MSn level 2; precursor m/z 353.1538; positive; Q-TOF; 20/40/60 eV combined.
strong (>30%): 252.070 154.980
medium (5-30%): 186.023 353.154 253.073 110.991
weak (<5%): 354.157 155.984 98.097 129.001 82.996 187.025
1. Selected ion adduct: [M+H]+
2. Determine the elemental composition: C17H24N2O4S
3. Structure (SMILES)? COC1CCN(C2CCCC2N(C)C(=O)c2ccc(C(=O)O)s2)C1
4. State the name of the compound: rac-5-{[(1R,2S)-2-(3-methoxypyrrolidin-1-yl)cyclopentyl](methyl)carbamoyl}thiophene-2-carboxylic acid
